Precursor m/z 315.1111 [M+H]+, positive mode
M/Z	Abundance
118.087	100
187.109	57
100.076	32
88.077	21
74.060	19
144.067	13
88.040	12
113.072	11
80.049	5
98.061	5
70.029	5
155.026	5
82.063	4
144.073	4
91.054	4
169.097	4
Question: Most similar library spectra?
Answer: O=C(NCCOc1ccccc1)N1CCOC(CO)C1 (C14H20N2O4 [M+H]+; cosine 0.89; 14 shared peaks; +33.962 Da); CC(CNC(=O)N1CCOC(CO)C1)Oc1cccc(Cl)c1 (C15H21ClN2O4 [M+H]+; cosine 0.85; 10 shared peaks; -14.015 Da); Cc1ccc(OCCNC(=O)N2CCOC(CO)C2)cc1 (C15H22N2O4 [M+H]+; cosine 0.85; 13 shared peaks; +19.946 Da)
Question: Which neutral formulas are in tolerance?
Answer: C14H19ClN2O4 (+1.6 ppm), C17H18ClF3 (-3.5 ppm), C12H15FN4O5 (+3.7 ppm), C12H15F5N2O2 (-4.9 ppm); 54 CHNOPSFCl formulas within 10 ppm
Question: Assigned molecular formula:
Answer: C14H19ClN2O4
Question: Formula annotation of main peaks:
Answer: 187.109 C8H15N2O3+; 118.087 C5H12NO2+; 100.076 C5H10NO+
Question: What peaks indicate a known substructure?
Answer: 100.076 = methylene-morpholinium
Question: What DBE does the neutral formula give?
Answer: 6
Question: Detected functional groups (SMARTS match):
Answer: alcohol; urea; benzene ring; morpholine; aryl chloride
Question: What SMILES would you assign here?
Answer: O=C(NCCOc1cccc(Cl)c1)N1CCOC(CO)C1
Question: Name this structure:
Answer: N-[2-(3-chlorophenoxy)ethyl]-2-(hydroxymethyl)morpholine-4-carboxamide
Question: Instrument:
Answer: Bruker timsTOF Pro 2
Question: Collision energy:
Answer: 40 eV
Question: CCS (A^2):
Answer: 172.0
